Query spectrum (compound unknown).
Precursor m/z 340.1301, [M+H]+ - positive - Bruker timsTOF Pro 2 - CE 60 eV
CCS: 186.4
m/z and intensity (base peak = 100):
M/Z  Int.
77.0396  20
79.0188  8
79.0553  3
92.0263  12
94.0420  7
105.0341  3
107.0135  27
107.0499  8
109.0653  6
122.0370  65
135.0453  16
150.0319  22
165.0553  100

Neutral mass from [M+H]+: 340.1301 - 1.0073 = 339.1228 Da.
61 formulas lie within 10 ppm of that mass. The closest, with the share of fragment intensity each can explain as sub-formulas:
C15H18FN3O5 -0.7 ppm, 100%
C11H17N9O2S +0.7 ppm, 100%
C18H17N3O4 +2.7 ppm, 100%
Rather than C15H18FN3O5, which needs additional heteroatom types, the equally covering C18H17N3O4 is selected (+2.7 ppm, RDBE 12).
Going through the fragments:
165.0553 C9H9O3+, loss of C9H9N3O
135.0453 C8H7O2+, loss of C10H11N3O2; methylenedioxybenzyl or methoxybenzoyl
109.0653 C7H9O+, loss of C11H9N3O3
107.0499 C7H7O+, loss of C11H11N3O3
77.0396 C6H5+, loss of C12H13N3O4; phenyl
Product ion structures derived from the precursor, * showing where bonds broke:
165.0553 *C(=O)c1ccc(OC)cc1OC
135.0453 *c1ccc(OC)cc1OC
77.0396 *c1cccc(*)c1
The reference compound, COc1ccc(C(=O)Nc2cccc(-c3nnc(C)o3)c2)c(OC)c1, has the formula C18H17N3O4.
